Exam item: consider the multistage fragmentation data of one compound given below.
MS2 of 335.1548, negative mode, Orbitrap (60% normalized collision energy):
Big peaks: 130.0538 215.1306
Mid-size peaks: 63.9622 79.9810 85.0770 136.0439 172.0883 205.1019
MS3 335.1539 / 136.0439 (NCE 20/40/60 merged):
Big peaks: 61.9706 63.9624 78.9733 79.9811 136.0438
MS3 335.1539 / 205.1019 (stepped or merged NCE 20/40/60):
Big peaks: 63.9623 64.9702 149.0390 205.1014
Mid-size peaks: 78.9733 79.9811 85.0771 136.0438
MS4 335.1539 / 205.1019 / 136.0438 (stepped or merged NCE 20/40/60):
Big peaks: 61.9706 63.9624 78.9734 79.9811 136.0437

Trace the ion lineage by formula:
C16H23N4O2S-, minus C12H13N3 gives C4H10NO2S-
C16H23N4O2S-, minus C8H6N2 gives C8H17N2O2S-, minus C4H7N gives C4H10NO2S-
1. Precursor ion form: [M-H]-
2. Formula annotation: C16H24N4O2S
3. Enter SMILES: CCCCS(=O)(=O)N1CCN(Cc2nc3ccccc3[nH]2)CC1
